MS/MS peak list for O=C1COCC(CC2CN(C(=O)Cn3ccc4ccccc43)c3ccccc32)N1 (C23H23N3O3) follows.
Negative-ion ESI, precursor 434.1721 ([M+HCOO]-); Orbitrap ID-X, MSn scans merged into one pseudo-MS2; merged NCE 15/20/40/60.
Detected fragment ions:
**s >30%** 44.9977, 156.0452, 388.1665
**m 5-30%** 58.0295, 74.0245, 116.0503, 173.0717
**w <5%** 41.9983, 128.0504, 156.0815, 172.0767, 231.1136
